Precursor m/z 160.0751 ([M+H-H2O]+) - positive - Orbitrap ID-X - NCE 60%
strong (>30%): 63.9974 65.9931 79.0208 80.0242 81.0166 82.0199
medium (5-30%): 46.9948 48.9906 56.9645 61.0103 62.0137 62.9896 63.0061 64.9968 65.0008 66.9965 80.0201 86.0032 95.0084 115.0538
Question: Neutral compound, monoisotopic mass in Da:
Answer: 177.0790
Question: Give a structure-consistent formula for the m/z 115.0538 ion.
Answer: C9H7+
Question: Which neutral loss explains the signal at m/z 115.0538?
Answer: CH3NO
Question: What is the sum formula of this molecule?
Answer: C10H11NO2
Question: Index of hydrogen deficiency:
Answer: 6
Question: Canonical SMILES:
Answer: O=C(O)c1cccc2c1CCNC2
Question: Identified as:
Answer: 1,2,3,4-tetrahydroisoquinoline-5-carboxylic acid
